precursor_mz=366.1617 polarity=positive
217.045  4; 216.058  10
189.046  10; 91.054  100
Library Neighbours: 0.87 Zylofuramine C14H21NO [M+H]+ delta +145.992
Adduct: [M+H]+
Formula: C21H20FN3O2
Smiles: CC(C)N(Cc1ccccc1)C(=O)c1nn(-c2ccc(F)cc2)ccc1=O
Name: N-benzyl-1-(4-fluorophenyl)-4-oxo-N-(propan-2-yl)-1,4-dihydropyridazine-3-carboxamide
Instrument: Bruker timsTOF Pro 2
Collision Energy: 40 eV
Ccs: 180.4
